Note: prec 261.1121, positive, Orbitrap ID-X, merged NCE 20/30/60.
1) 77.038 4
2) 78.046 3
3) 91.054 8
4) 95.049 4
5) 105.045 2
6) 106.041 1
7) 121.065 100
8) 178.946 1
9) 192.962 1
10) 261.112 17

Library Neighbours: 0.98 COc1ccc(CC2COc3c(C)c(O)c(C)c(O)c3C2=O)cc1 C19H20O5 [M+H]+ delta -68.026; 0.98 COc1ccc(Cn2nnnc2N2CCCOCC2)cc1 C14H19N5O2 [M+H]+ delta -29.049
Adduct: [M+H]+
Candidate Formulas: C15H16O4 (-0.1 ppm), C8H16N6O2S (-2.8 ppm), C8H13F5N4 (-4.7 ppm); 11 CHNOPSFCl formulas within 5 ppm
Formula: C15H16O4
Fragments: 121.065 C8H9O+; 95.049 C6H7O+; 91.054 C7H7+; 77.038 C6H5+
Rdbe: 8
Smiles: c1c(OC)cc(=O)oc1CCc1ccc(OC)cc1
Name: 7,8-Dihydroyangonin
